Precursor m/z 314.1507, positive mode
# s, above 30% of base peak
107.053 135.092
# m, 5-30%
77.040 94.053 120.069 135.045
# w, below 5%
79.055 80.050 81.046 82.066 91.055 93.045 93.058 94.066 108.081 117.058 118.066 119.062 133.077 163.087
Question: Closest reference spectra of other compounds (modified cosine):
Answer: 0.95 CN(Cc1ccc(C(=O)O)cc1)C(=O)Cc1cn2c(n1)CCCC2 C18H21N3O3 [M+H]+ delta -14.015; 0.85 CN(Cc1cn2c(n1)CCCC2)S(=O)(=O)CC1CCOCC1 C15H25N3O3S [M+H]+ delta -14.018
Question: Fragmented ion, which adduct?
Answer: [M+H]+
Question: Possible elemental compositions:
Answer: C17H19N3O3 (+2.5 ppm), C13H23F3NO2P (+5.0 ppm), C11H24ClN3O5 (+9.5 ppm); 34 CHNOPSFCl formulas within 10 ppm
Question: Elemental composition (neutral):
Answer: C17H19N3O3
Question: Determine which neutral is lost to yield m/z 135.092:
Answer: C9H9NO3
Question: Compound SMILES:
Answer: O=C(Cc1cn2c(n1)CCCC2)NCc1ccc(C(=O)O)cc1
Question: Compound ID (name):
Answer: 4-[(2-{5H,6H,7H,8H-imidazo[1,2-a]pyridin-2-yl}acetamido)methyl]benzoic acid
Question: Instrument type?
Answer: Bruker timsTOF Pro 2
Question: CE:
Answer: 60 eV
Question: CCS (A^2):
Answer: 182.9
